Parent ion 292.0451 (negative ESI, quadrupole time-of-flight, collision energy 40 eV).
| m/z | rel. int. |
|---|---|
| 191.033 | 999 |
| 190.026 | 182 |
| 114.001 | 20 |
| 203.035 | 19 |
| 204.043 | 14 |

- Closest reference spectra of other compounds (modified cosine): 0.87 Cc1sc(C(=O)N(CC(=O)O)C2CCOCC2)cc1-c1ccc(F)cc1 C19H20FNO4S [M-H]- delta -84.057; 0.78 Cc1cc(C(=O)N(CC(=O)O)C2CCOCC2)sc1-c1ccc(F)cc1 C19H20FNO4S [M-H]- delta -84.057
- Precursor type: [M-H]-
- What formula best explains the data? C14H12FNO3S
- Fragment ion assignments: 191.033 C11H8FS-; 190.026 C11H7FS-
- Which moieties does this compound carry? carboxylic acid, amide, benzene ring, thiophene, aryl fluoride
- Annotation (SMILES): Cc1cc(C(=O)NCC(=O)O)sc1-c1ccc(F)cc1
- Which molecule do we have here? 2-{[5-(4-fluorophenyl)-4-methylthiophen-2-yl]formamido}acetic acid
